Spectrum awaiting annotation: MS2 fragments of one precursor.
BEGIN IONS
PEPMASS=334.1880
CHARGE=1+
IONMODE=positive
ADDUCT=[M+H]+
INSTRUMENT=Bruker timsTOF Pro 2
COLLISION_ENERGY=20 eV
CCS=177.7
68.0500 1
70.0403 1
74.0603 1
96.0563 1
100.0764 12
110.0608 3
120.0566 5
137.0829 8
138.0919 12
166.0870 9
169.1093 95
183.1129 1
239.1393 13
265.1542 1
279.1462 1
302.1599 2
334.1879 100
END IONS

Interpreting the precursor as [M+H]+ gives M = 334.1880 - 1.0073, i.e. 333.1807 Da.
Against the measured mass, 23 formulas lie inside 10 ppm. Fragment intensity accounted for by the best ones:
C13H24FN5O4 -1.5 ppm, 100%
C16H23N5O3 +1.9 ppm, 100%
C11H24ClN9O +4.5 ppm, 100%
Tied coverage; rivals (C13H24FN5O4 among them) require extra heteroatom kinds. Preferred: C16H23N5O3, +1.9 ppm, RDBE 8.
Which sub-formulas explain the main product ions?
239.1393 C12H19N2O3+, loss of C4H5N3
169.1093 C7H13N4O+, loss of C9H11NO2
166.0870 C9H12NO2+, loss of C7H12N4O
138.0919 C8H12NO+, loss of C8H12N4O2
100.0764 C5H10NO+, loss of C11H14N4O2
Suggested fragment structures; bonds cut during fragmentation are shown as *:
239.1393 *C(CN(*)C(=O)Cc1c(CC)noc1CC)OC
169.1093 *N1CC(OC)CC1c1ncn[nH]1
166.0870 *C(=O)Cc1c(CC)noc1CC
138.0919 *Cc1c(CC)noc1CC
The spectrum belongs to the C16H23N5O3 compound CCc1noc(CC)c1CC(=O)N1CC(OC)CC1c1ncn[nH]1.
